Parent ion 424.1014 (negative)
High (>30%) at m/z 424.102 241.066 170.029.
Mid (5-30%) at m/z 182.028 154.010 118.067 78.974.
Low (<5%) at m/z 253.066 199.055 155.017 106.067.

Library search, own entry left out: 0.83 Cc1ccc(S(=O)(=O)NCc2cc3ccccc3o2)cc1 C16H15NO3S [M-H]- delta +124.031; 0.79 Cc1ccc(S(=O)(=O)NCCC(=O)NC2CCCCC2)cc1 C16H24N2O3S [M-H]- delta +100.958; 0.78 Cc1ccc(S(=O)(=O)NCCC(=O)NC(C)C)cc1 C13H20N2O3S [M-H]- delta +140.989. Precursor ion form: [M-H]-. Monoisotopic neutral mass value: 425.1079. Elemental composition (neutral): C18H23N3O5S2. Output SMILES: Cc1ccc(S(=O)(=O)NCCC(=O)NCCc2ccc(S(N)(=O)=O)cc2)cc1. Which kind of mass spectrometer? Bruker timsTOF Pro 2. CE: 20/40/60 eV combined. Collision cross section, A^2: 193.7.
